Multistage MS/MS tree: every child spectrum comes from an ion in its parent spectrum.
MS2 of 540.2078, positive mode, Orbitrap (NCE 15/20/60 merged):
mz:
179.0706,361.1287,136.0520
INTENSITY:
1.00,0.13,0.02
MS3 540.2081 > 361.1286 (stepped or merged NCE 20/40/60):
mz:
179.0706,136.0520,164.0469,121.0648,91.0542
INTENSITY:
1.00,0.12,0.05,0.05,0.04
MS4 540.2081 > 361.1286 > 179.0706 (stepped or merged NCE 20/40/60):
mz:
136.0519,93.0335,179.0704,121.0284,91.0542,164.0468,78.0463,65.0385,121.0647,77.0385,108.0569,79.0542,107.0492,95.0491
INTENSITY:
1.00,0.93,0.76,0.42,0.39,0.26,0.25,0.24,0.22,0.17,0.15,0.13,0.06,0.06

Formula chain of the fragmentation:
C25H34NO12+ -(C6H13NO5)-> C19H21O7+ -(C9H10O4)-> C10H11O3+
Q: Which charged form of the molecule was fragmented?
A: [M+NH4]+
Q: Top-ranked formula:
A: C25H30O12
Q: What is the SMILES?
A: COC(=O)c1c(C)cc(OC(=O)c2c(C)cc(OC)cc2OC)cc1OC1OC(CO)C(O)C(O)C1O
